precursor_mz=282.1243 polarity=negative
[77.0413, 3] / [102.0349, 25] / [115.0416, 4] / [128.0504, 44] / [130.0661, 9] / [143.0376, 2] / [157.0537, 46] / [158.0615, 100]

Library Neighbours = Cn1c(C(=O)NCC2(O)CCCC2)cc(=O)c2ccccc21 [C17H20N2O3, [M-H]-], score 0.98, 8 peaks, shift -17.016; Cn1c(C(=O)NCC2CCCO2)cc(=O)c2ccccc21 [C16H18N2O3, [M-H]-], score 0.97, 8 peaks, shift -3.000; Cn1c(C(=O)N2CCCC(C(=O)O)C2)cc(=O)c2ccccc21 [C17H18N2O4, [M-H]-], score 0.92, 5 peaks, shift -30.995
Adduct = [M-H]-
Candidate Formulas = C11H18ClN7 (+1.3 ppm), C16H17N3O2 (-1.8 ppm), C8H18FN5O5 (+8.4 ppm); 21 CHNOPSFCl formulas within 10 ppm
Formula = C16H17N3O2
Fragments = 158.0615 C10H8NO-; 157.0537 C10H7NO-; 128.0504 C9H6N-
Smiles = C(=O)(NC(CC)CC#N)c1cc(=O)c2ccccc2n1C
Instrument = Bruker timsTOF Pro 2
Collision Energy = 40 eV
Ccs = 168.3
